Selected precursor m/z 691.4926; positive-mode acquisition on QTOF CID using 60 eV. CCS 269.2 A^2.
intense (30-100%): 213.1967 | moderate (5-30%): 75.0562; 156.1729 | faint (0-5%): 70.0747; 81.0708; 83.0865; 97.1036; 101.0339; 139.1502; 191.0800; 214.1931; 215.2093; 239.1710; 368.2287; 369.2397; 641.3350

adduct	[2M+H]+
formula	C20H31N3O2
precursor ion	C40H63N6O4+
fragments	213.1967 C12H25N2O+; 156.1729 C10H22N+; 83.0865 C6H11+; 75.0562 C2H7N2O+
name	2-[(benzylcarbamoyl)amino]-N-{[1-(2-methylpropyl)cyclopentyl]methyl}acetamide
smiles	CC(C)CC1(CNC(=O)CNC(=O)NCc2ccccc2)CCCC1
